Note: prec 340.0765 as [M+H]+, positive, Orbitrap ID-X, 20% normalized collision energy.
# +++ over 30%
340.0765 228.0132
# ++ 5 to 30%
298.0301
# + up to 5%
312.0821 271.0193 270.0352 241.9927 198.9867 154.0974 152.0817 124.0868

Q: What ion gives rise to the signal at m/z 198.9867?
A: C7H8BrN2+
Q: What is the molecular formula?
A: C13H18BrN5O
Q: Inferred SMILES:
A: CC(C)c1noc(CN2CC(Cn3cc(Br)cn3)C2)n1
